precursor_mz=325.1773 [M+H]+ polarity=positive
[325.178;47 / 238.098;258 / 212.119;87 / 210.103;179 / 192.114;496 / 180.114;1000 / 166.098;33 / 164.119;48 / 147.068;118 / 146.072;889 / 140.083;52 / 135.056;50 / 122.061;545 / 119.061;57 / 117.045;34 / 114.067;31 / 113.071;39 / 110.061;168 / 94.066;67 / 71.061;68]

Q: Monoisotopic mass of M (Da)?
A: 324.1699
Q: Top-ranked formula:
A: C17H20N6O
Q: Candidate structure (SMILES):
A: Cc1ccnc(N2CCC(c3cc(O)nc(N(C)C)n3)C2)c1C#N
Q: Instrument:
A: Bruker timsTOF Pro 2
Q: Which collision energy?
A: 40 eV
Q: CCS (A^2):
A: 174.2
